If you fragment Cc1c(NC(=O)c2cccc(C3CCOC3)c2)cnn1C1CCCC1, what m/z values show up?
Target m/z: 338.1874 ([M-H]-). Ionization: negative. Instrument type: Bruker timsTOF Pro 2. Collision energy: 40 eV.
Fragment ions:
strong (>30%): 122.0358 269.1168 270.1247 338.1879
medium (5-30%): 147.0800
weak (<5%): 268.1075
